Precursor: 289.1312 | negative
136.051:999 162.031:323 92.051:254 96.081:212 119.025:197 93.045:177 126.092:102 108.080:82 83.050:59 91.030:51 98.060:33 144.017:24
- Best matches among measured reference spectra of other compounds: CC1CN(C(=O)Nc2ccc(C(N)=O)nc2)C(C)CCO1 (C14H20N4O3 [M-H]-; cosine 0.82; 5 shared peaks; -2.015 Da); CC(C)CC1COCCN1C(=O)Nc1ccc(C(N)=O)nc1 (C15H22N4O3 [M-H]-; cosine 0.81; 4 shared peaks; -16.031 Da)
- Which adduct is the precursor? [M-H]-
- Anyone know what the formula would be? C14H18N4O3
- Fragmentation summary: 162.031 C7H4N3O2-; 136.051 C6H6N3O-; 119.025 C6H3N2O-; 96.081 C6H10N-; 92.051 C6H6N-
- Key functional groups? amide; urea; pyridine
- Compound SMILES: C1CC12COCCN(C(=O)Nc1ccc(C(N)=O)nc1)C2
- Instrument: Bruker timsTOF Pro 2
- Energy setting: 40 eV
- Collision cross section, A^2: 171.2
